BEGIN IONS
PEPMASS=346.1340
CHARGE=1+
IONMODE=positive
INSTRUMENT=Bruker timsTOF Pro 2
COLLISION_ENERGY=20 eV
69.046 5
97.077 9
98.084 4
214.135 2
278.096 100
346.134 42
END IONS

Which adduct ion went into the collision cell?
[M+H]+
Which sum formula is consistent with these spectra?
C16H19N5O2S
Annotated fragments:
278.096 C13H16N3O2S+, 97.077 C5H9N2+, 69.046 C3H5N2+
Putative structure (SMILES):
Cc1cccc(S(=O)(=O)N2CCN(C)C(c3ncc[nH]3)C2)c1C#N
Chemical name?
2-{[3-(1H-imidazol-2-yl)-4-methylpiperazin-1-yl]sulfonyl}-6-methylbenzonitrile
